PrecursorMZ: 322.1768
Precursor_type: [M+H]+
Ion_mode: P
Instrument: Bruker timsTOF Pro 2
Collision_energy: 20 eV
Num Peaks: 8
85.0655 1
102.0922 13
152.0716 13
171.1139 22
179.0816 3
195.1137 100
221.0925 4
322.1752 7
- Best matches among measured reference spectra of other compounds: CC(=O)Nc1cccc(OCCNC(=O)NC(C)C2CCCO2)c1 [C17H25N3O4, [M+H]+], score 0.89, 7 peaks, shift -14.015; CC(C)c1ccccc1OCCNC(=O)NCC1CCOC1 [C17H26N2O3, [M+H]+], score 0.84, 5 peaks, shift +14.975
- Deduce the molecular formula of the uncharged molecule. C16H23N3O4
- Deduce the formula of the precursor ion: C16H24N3O4+
- Report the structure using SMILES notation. CC(=O)Nc1cccc(OCCNC(=O)NC2CCOCC2)c1
